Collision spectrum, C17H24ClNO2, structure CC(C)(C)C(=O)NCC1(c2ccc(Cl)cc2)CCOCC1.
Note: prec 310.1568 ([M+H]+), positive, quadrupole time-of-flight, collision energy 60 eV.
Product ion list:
(89.038 159) (115.055 110) (125.016 999) (127.056 192) (128.063 295) (129.070 220) (141.071 204)
CCS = 174.0
